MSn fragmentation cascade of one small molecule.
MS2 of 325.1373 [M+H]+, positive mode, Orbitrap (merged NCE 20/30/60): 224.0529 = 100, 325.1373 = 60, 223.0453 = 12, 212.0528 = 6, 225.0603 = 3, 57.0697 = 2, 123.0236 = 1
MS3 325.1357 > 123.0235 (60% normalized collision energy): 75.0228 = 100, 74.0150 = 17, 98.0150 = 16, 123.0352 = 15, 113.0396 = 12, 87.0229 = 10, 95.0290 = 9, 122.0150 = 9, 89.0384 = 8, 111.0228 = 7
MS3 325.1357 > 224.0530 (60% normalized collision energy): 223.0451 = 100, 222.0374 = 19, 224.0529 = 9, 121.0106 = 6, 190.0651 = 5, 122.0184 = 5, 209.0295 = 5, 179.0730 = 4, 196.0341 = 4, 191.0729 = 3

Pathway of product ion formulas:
C19H21N2OS+ -(C5H11NO)-> C14H10NS+
Composition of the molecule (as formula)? C19H20N2OS
What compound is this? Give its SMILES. CCCCC(=O)NCc1ccc(-c2nc3ccccc3s2)cc1
